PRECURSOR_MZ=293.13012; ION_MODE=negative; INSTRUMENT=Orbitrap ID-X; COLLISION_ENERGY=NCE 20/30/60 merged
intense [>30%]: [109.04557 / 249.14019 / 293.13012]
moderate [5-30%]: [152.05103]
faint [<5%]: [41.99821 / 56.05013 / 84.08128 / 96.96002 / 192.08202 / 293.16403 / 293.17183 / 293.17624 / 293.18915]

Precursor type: [M-H]-. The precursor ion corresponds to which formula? C15H18FN2O3-. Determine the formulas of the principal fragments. 249.14019 C14H18FN2O-, 109.04557 C7H6F-. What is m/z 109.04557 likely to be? C7H6F-. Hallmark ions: 41.99821 = cyanate. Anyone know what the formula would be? C15H19FN2O3. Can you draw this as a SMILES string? Cc1cc(C(=O)N2CCCN(CC(=O)O)CC2)ccc1F.
